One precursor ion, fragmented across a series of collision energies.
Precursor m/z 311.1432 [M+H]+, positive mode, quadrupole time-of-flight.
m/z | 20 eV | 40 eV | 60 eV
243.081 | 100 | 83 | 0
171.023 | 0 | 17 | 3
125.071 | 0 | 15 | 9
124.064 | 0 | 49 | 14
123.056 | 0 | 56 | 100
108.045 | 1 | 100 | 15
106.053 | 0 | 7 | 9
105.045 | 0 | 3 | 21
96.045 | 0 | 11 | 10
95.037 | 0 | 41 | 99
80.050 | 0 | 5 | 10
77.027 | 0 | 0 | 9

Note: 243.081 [C10H15N2O3S+] is the top peak at low CE, replaced by 123.056 [C6H7N2O+] once the energy is high.
FRAGMENTS	243.081 C10H15N2O3S+; 125.071 C6H9N2O+; 124.064 C6H8N2O+; 123.056 C6H7N2O+; 108.045 C6H6NO+; 105.045 C6H5N2+; 96.045 C5H6NO+; 95.037 C5H5NO+
FORMULA	C15H22N2O3S
SMILES	CC1(S(=O)(=O)NCc2ccc(OC3CCCC3)nc2)CC1
NAME	N-{[6-(cyclopentyloxy)pyridin-3-yl]methyl}-1-methylcyclopropane-1-sulfonamide
